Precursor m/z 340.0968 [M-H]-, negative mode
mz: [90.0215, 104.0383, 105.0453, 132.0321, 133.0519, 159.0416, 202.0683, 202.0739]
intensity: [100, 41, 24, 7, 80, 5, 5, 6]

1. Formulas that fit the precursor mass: C17H16ClN5O (-0.8 ppm), C9H18Cl2FN9 (-1.6 ppm), C11H20FN3O6S (-4.7 ppm), C7H16F5N7OS (-4.8 ppm), C13H24ClNO5S (-6.7 ppm); 74 CHNOPSFCl formulas within 10 ppm
2. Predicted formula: C17H16ClN5O
3. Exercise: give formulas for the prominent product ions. 202.0739 C9H8N5O-; 133.0519 C6H5N4-; 132.0321 C5H2N5-
4. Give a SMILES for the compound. Cn1nnc2cc(C(=O)NC3CC(c4ccc(Cl)cc4)C3)cnc21
5. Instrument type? Bruker timsTOF Pro 2
6. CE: 40 eV
7. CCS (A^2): 198.8
